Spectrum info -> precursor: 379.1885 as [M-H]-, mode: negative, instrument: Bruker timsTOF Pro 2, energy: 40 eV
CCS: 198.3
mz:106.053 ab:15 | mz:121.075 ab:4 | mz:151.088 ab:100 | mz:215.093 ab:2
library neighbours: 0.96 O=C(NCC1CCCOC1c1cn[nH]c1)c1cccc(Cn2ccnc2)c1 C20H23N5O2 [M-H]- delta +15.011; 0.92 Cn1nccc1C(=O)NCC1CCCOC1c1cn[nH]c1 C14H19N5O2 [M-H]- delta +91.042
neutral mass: 380.1961
formula: C20H24N6O2
fragments: 151.088 C8H11N2O-; 106.053 C6H6N2-
smiles: CCc1c(C(=O)NCC2CCCOC2c2cn[nH]c2)cnn1-c1ccccn1
